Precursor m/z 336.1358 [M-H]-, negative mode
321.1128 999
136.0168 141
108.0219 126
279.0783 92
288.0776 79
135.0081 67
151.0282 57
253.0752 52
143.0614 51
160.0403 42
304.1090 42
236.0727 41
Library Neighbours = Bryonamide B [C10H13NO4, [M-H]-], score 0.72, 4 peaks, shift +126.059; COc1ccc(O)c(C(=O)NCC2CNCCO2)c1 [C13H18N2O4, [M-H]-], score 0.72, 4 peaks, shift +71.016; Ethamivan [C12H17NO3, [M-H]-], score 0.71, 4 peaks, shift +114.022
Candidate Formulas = C19H19N3O3 (+1.3 ppm), C16H23ClF3NO (+3.1 ppm), C11H23N5O5S (+3.2 ppm), C17H16FN7 (-6.1 ppm), C14H17F2N7O (-9.5 ppm); 50 CHNOPSFCl formulas within 10 ppm
Formula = C19H19N3O3
Smiles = COc1ccc(O)cc1C(=O)NC(C)c1ccccc1-n1cccn1
Instrument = Bruker timsTOF Pro 2
Collision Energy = 40 eV
Ccs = 189.5
